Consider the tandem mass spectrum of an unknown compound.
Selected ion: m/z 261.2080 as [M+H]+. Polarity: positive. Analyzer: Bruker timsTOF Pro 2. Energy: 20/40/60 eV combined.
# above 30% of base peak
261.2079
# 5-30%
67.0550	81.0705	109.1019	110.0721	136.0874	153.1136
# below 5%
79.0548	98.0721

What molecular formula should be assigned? C15H24N4
Structure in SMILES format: Cc1nnc2n1CC(NC(C)C1CC1C1CC1)CC2
